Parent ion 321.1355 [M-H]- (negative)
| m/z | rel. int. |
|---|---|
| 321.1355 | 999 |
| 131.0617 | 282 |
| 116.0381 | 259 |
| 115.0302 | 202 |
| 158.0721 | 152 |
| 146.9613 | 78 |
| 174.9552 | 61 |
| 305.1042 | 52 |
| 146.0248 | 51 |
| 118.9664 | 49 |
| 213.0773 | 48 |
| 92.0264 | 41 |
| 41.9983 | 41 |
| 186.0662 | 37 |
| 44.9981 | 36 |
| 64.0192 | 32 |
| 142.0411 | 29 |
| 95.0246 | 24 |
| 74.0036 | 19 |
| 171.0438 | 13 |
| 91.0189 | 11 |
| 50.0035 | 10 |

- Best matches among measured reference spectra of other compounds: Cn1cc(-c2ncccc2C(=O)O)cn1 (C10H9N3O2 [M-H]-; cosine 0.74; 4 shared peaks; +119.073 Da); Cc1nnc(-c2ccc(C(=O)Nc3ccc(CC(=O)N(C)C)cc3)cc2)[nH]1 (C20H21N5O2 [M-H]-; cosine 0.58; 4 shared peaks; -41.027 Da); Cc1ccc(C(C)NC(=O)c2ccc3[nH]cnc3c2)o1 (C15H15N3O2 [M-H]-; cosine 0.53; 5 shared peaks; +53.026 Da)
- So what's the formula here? C18H18N4O2
- Give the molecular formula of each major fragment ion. 158.0721 C9H8N3-; 116.0381 C7H4N2-; 115.0302 C7H3N2-
- Do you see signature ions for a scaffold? 41.9983 = cyanate
- Putative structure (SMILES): COc1cccc(C(=O)NCc2ccnc(-c3cnn(C)c3)c2)c1
- MS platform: Orbitrap ID-X, MSn scans merged into one pseudo-MS2
- Collision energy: stepped or merged NCE 20/30/40/45/60
